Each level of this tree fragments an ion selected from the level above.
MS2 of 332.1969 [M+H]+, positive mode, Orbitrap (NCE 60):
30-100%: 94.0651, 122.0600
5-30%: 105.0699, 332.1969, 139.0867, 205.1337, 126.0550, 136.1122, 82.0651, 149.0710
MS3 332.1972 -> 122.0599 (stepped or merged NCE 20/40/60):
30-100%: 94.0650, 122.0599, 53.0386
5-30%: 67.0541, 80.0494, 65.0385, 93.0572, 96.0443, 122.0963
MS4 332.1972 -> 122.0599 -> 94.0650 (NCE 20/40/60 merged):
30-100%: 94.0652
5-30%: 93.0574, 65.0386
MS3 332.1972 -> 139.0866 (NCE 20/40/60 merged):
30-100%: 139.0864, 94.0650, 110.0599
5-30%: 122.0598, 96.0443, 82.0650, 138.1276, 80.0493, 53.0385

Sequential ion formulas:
C18H26N3O3+ -(C11H18N2O2)-> C7H8NO+ -(CO)-> C6H8N+
C18H26N3O3+ -(C11H15NO2)-> C7H11N2O+
- Which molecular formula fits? C18H25N3O3
- Structure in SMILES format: CN1CC2(CC3CCC(C2)N3Cc2ccn(C)c(=O)c2)OCC1=O
